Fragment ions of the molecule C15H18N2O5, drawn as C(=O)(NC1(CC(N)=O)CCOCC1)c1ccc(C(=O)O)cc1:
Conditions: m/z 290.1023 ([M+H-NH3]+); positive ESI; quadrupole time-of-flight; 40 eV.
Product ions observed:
[149.025, 100.0] "C8H5O3+"|[125.060, 27.6] "C7H9O2+"|[97.065, 25.7] "C6H9O+"|[121.029, 16.6] "C7H5O2+"|[148.076, 15.9] "C9H10NO+"|[106.066, 13.9] "C7H8N+"|[79.055, 9.6] "C6H7+"|[95.050, 8.5] "C6H7O+"|[166.050, 5.7] "C8H8NO3+"|[69.071, 4.7] "C5H9+"|[107.050, 4.2] "C7H7O+"|[77.040, 3.1] "C6H5+"|[82.066, 2.3] "C5H8N+"
